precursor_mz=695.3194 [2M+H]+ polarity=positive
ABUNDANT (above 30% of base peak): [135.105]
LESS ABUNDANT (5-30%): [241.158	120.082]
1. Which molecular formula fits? C19H25NO3S
2. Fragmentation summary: 135.105 C9H13N+; 120.082 C8H10N+
3. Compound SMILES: COc1ccc(C(C)C)cc1S(=O)(=O)Nc1c(C)cc(C)cc1C
4. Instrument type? Bruker timsTOF Pro 2
5. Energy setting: 60 eV
6. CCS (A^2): 250.2
